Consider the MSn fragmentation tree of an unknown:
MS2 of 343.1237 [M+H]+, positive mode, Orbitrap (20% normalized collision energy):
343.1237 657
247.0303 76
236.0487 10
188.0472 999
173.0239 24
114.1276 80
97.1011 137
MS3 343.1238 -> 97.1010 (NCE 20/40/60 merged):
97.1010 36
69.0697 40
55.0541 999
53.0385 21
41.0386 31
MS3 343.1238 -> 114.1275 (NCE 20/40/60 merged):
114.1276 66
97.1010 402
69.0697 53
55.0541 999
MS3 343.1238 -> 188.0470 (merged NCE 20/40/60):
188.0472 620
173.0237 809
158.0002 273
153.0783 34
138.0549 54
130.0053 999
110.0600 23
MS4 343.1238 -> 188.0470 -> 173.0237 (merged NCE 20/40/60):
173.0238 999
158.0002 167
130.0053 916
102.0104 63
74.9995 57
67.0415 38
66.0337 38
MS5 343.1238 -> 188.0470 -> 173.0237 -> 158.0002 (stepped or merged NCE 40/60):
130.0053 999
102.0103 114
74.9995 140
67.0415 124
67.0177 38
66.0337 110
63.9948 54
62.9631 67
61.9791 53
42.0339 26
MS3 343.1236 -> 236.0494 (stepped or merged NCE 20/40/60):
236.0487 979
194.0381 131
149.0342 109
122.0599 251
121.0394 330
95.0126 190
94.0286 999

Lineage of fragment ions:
C16H24ClN2O2S+ -(C9H11ClN2O2S)-> C7H13+
C16H24ClN2O2S+ -(C9H8ClNO2S)-> C7H16N+
C16H24ClN2O2S+ -(C8H13NS)-> C8H11ClNO2+ -(CH3)-> C7H8ClNO2+ -(CH3)-> C6H5ClNO2+
1. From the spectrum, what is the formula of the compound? C16H23ClN2O2S
2. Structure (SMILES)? COc1cc(NC(=S)NC2CCCCCC2)c(OC)cc1Cl
3. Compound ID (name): N-(4-chloro-2,5-dimethoxyphenyl)-N'-cycloheptylthiourea
